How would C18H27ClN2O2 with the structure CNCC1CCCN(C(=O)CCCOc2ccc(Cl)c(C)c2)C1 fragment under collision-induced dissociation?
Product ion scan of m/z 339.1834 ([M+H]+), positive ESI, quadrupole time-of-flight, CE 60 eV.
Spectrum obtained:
strong (>30%): 98.0968 155.0262
medium (5-30%): 69.0341 70.0655 82.0659 84.0812 91.0545 96.0812 97.0891 125.0156 127.0319 130.0771
